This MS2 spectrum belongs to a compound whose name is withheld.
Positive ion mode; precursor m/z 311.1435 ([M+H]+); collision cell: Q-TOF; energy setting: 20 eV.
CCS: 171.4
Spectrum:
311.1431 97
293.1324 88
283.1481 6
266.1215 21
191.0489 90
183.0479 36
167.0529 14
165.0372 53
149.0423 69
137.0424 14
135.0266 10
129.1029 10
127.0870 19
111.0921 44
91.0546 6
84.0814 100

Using [M+H]+, the arithmetic 311.1435 - 1.0073 gives 310.1362 Da for M.
We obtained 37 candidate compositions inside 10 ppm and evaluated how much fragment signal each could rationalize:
C13H16F2N6O +2.8 ppm, 55%
C15H22N2O3S +3.6 ppm, 83%
C8H19FN8O2S +8.6 ppm, 46%
C15H22N2O3S explains m/z 137.0424 as C8H9S+, a fragment for which C13H16F2N6O has no subformula.
Preferred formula C15H22N2O3S -- +3.6 ppm, RDBE 6, strongest fragment support.
Proposed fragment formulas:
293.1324 C15H21N2O2S+, loss of water (H2O)
183.0479 C9H11O2S+, loss of C6H12N2O
165.0372 C9H9OS+, loss of C6H14N2O2
111.0921 C6H11N2+, loss of C9H12O3S
84.0814 C5H10N+, loss of C10H13NO3S
Assign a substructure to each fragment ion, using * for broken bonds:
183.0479 *S(=O)(=O)c1ccccc1C(C)C
Everything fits N-(2-oxoazepan-3-yl)-2-(propan-2-yl)benzene-1-sulfonamide, C15H22N2O3S, SMILES CC(C)c1ccccc1S(=O)(=O)NC1CCCCNC1=O.
